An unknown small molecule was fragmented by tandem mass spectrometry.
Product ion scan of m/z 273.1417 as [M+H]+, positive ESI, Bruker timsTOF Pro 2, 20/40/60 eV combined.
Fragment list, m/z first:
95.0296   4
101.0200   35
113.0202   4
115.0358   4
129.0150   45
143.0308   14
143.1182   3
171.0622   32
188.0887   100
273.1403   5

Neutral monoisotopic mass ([M+H]+): 273.1417 - 1.0073 = 272.1344 Da
Candidates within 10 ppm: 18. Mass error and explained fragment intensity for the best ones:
C8H16N8O3 -0.4 ppm, 62%
C13H18F2N2O2 +2.9 ppm, 100%
C6H15F3N8O +8.6 ppm, 61%
C13H18F2N2O2 explains m/z 95.0296 as C6H4F+, a fragment for which C8H16N8O3 has no subformula.
The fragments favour C13H18F2N2O2 (+2.9 ppm; RDBE 5).
Product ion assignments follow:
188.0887 C9H12F2NO+, loss of C4H7NO
171.0622 C9H9F2O+, loss of C4H10N2O
143.0308 C7H5F2O+, loss of C6H14N2O
129.0150 C6H3F2O+, loss of C7H16N2O
115.0358 C6H5F2+, loss of C7H14N2O2
113.0202 C6H3F2+, loss of C7H16N2O2
101.0200 C5H3F2+, loss of C8H16N2O2
Structural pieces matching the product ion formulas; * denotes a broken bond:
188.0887 *NC(C)COc1ccc(F)cc1F
171.0622 *C(C)COc1ccc(F)cc1F
143.0308 *COc1ccc(F)cc1F
129.0150 *Oc1ccc(F)cc1F
Top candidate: 1-[1-(2,4-difluorophenoxy)propan-2-yl]-3-(propan-2-yl)urea, C13H18F2N2O2, SMILES CC(C)NC(=O)NC(C)COc1ccc(F)cc1F
